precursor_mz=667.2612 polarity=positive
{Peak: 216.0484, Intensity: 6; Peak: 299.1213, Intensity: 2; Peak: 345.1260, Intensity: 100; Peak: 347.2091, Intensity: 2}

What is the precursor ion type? [2M+Na]+
Identify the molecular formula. C16H22N2O3S
Which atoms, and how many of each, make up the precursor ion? C32H44N4NaO6S2+
MS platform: Bruker timsTOF Pro 2
Collision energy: stepped 20/40/60 eV
CCS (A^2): 249.7
